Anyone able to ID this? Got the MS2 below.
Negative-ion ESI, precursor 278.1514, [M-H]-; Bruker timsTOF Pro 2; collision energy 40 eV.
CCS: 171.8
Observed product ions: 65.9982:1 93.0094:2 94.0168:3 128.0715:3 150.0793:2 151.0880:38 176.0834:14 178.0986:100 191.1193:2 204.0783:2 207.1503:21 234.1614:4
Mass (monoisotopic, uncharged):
279.1583
Proposed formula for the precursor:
C14H20N3O3-
Give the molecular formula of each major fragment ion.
234.1614 C13H20N3O-, 207.1503 C12H19N2O-, 178.0986 C9H12N3O-, 176.0834 C9H10N3O-, 151.0880 C8H11N2O-
What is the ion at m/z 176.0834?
C9H10N3O-
What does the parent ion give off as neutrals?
CO2 (carbon dioxide) to 234.1614
Formula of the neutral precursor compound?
C14H21N3O3
Compute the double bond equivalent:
6
Key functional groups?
carboxylic acid; amide; piperidine; pyrazole
Compound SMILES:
CC(C)(C)n1cc(C(=O)N2CCCCC2C(=O)O)cn1
